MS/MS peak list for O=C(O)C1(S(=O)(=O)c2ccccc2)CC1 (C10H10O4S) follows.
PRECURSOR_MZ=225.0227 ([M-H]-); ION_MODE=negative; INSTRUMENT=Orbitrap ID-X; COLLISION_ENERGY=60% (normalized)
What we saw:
63.9619 100 O2S-
141.0009 33 C6H5O2S-
105.0010 21 C3H5O2S-
93.0340 10
